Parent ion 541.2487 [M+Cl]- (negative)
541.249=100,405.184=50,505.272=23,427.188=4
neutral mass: 506.2814
candidate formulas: C20H36F2N8O5 (+3.2 ppm), C27H42N2O5S (-4.2 ppm), C21H44ClFN2O8 (+4.5 ppm), C25H38F4N2O4 (+5.0 ppm); 93 CHNOPSFCl formulas within 5 ppm
formula: C27H42N2O5S
class: Macrolides and analogues / Epothilones and analogues
smiles: c1(C)nc(C=C(C)C2CC3OC3(C)CCCC(C)C(O)C(C)C(=O)C(C)(C)C(O)CC(=O)N2)cs1
name: Ixabepilone
instrument: Orbitrap ID-X
collision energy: NCE 20
